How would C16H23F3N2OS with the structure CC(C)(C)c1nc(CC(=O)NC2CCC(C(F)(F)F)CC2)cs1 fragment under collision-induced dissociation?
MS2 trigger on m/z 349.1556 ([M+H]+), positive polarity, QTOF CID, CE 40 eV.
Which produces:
(98.007,15) | (111.061,3) | (131.067,4) | (154.069,100) | (168.101,4) | (181.080,48) | (182.067,24) | (349.157,8)
